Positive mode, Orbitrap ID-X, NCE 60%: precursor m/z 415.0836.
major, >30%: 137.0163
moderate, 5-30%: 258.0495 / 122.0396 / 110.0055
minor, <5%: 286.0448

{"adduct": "[M+H]+", "formula": "C20H13F3N4OS", "smiles": "O=C(CSc1nccn2nc(-c3ccc(F)cc3)cc12)Nc1ccc(F)cc1F"}
